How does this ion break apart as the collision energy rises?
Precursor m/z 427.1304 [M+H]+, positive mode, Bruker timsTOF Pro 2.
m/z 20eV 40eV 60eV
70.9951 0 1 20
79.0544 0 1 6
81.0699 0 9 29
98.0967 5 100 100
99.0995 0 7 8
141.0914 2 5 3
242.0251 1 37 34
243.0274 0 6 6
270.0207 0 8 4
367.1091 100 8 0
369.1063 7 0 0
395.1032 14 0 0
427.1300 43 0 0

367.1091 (C18H18F3N2OS+) rules the low-energy spectrum, and 98.0967 (C6H12N+) rules the high-energy one.
1. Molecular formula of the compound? C20H21F3N2O3S
2. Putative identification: methyl 1-(2-{2-[4-(trifluoromethyl)phenyl]-1,3-thiazol-4-yl}acetamido)cyclohexane-1-carboxylate
3. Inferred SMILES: C1CCCCC1(NC(=O)Cc1csc(-c2ccc(C(F)(F)F)cc2)n1)C(=O)OC
